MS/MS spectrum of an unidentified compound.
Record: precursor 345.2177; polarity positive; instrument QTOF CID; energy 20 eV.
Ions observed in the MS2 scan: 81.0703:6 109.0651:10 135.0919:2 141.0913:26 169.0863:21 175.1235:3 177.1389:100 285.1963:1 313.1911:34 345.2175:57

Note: [M+H]+ assumed; M = 345.2177 - 1.0073 = 344.2104 Da.
Considering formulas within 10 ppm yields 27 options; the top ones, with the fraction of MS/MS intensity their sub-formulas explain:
C13H28N8OS -0.7 ppm, 99%
C20H28N2O3 +1.3 ppm, 100%
C17H29FN2O4 -2.1 ppm, 98%
C14H29N6O2P +4.2 ppm, 100%
Tie-break: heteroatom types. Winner C20H28N2O3 (+1.3 ppm, RDBE 8); runner-up C14H29N6O2P needs more element kinds.
Candidate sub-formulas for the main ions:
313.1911 C19H25N2O2+, loss of methanol (CH4O)
177.1389 C11H17N2+, loss of C9H12O3
175.1235 C11H15N2+, loss of C9H14O3
169.0863 C9H13O3+, loss of C11H16N2
141.0913 C8H13O2+, loss of C12H16N2O
109.0651 C7H9O+, loss of C13H20N2O2
81.0703 C6H9+, loss of C14H20N2O3
Explained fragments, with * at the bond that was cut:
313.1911 *C(=O)C1CCC(C(=O)N2c3ccccc3N(C)CCC2C)CC1
177.1389 *N1c2ccccc2N(C)CCC1C
175.1235 *N1c2ccccc2N(C)CCC1C
169.0863 *C(=O)C1CCC(C(=O)OC)CC1
Formula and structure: C20H28N2O3; COC(=O)C1CCC(C(=O)N2c3ccccc3N(C)CCC2C)CC1
